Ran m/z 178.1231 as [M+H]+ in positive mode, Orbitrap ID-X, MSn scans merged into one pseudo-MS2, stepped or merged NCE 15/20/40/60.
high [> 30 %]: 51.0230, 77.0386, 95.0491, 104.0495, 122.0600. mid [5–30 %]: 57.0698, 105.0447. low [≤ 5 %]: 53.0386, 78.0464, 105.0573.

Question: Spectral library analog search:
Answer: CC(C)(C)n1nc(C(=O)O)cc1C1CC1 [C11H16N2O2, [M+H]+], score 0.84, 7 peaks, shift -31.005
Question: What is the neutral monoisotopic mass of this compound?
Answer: 177.1154
Question: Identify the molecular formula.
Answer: C11H15NO
Question: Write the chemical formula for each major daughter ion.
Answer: 122.0600 C7H8NO+, 105.0573 C7H7N+, 104.0495 C7H6N+, 78.0464 C6H6+, 77.0386 C6H5+, 57.0698 C4H9+
Question: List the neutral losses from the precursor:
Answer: C4H8 (butene) to 122.0600
Question: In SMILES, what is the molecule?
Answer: CC(C)(C)[N+]([O-])=Cc1ccccc1
Question: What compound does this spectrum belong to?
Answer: n-tert-butyl-alpha-phenylnitrone
